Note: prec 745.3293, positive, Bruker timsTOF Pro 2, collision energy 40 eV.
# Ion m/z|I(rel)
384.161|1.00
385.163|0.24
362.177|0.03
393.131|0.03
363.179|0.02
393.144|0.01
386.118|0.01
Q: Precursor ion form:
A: [2M+Na]+
Q: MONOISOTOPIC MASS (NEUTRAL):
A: 361.1712
Q: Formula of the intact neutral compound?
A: C20H27NO3S
Q: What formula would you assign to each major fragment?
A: 384.161 C20H27NNaO3S+
